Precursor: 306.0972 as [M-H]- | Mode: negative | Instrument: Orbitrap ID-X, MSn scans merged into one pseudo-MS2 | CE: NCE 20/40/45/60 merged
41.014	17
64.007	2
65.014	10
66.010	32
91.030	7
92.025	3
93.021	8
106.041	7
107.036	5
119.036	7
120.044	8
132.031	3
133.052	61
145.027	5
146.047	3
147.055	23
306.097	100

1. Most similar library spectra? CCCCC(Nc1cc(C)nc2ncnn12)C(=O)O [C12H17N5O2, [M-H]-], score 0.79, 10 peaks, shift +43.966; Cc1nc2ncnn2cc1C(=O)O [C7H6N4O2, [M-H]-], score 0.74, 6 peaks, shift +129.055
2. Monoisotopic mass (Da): 307.1045
3. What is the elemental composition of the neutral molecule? C14H12F3N5
4. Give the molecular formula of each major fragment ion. 147.055 C6H5N5-, 146.047 C6H4N5-, 145.027 C7H4F3-, 133.052 C6H5N4-, 132.031 C5H2N5-, 120.044 C5H4N4-, 119.036 C5H3N4-
5. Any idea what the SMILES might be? Cc1cc(NCc2ccc(C(F)(F)F)cc2)n2ncnc2n1
